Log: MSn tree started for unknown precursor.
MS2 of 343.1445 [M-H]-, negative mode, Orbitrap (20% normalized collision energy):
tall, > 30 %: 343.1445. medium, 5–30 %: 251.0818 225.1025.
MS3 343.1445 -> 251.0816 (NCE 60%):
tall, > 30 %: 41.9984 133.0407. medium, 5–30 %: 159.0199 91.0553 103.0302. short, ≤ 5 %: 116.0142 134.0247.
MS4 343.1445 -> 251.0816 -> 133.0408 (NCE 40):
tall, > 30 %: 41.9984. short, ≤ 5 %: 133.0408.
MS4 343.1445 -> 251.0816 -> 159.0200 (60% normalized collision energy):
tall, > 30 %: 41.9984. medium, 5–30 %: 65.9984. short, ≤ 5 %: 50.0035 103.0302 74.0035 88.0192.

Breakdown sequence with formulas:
C22H19N2O2- -(C7H8)-> C15H11N2O2- -(C8H6O)-> C7H5N2O-
C22H19N2O2- -(C7H8)-> C15H11N2O2- -(C7H8)-> C8H3N2O2-
1. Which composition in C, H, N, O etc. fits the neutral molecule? C22H20N2O2
2. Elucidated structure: Cc1ccccc1C(=O)Nc1cccc(NC(=O)Cc2ccccc2)c1
3. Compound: 2-methyl-N-{3-[(phenylacetyl)amino]phenyl}benzamide
